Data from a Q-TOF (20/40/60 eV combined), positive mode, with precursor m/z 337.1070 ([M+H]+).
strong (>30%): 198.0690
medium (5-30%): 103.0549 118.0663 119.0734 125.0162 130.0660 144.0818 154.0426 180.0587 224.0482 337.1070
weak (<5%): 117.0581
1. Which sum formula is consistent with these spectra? C15H17ClN4O3
2. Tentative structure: Cc1nonc1CNC(=O)N1CCOC(c2ccccc2Cl)C1
